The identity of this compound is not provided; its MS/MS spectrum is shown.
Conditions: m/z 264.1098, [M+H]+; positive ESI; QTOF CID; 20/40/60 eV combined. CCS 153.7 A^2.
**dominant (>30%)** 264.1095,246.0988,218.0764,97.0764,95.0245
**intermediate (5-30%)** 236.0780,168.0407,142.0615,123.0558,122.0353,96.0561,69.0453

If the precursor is [M+H]+, then M = 264.1098 - 1.0073 = 263.1025 Da.
Mass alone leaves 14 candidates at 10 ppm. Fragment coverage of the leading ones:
C8H14FN5O4 -1.7 ppm, 53%
C11H13N5O3 +2.6 ppm, 81%
C9H18N3O4P -3.7 ppm, 53%
Consensus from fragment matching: C11H13N5O3 (+2.6 ppm error, RDBE 8).
Product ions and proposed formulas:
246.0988 C11H12N5O2+, loss of water (H2O)
142.0615 C5H8N3O2+, loss of C6H6N2O
122.0353 C5H4N3O+, loss of C6H10N2O2
97.0764 C5H9N2+, loss of C6H5N3O3
95.0245 C4H3N2O+, loss of C7H11N3O2
Q: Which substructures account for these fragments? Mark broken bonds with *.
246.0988 *C(=O)Cn1ccc(NC(=O)c2ccnn2CC)n1
142.0615 *Nc1ccn(CC(=O)O)n1
97.0764 *c1ccnn1CC
95.0245 *C(=O)c1ccnn1*
Assigned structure CCn1nccc1C(=O)Nc1ccn(CC(=O)O)n1; molecular formula C11H13N5O3.
